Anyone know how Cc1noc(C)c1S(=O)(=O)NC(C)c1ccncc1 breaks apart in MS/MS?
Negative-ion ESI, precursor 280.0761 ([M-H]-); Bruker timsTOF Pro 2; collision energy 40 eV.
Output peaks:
pico 63.963 intens. 13 = O2S-
pico 64.971 intens. 30 = HO2S-
pico 65.998 intens. 12
pico 77.966 intens. 10 = NO2S-
pico 78.036 intens. 65 = C5H4N-
pico 82.030 intens. 14 = C4H4NO-
pico 82.032 intens. 3
pico 96.046 intens. 52 = C5H6NO-
pico 104.051 intens. 6 = C7H6N-
pico 106.066 intens. 14 = C7H8N-
pico 119.060 intens. 4 = C7H7N2-
pico 137.075 intens. 3
pico 156.068 intens. 5
pico 158.073 intens. 8
pico 160.008 intens. 53 = C5H6NO3S-
pico 185.039 intens. 4 = C7H9N2O2S-
pico 187.018 intens. 26 = C6H7N2O3S-
pico 200.081 intens. 10
pico 264.045 intens. 100 = C11H10N3O3S-
